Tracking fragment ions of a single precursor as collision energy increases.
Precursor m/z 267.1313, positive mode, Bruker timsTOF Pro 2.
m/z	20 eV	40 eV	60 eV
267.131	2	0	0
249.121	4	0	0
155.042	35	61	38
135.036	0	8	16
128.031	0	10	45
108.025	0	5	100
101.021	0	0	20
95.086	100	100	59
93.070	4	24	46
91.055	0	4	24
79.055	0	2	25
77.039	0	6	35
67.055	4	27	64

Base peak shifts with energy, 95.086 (C7H11+) first, then 108.025 (C6H3FN+) at the top of the ramp.
Q: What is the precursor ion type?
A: [M+H]+
Q: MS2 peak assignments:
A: 155.042 C7H5F2N2+; 135.036 C7H4FN2+; 128.031 C6H4F2N+; 108.025 C6H3FN+; 95.086 C7H11+; 93.070 C7H9+; 67.055 C5H7+
Q: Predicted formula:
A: C14H16F2N2O
Q: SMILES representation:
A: CC1(CO)CCCC1Nc1c(F)cc(C#N)cc1F
